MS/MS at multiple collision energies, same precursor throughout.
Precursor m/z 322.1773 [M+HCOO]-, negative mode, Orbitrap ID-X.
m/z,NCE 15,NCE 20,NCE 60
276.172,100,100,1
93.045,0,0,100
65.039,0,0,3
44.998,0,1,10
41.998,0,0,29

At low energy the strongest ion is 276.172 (C15H22N3O2-), but at high energy 93.045 (C5H5N2-) outgrows it.
Assigned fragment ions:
276.172 C15H22N3O2-, 93.045 C5H5N2-, 41.998 CNO-
Based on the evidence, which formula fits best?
C15H23N3O2
Connectivity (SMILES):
Cc1nnccc1C(=O)NC1(CO)CCCCCCC1
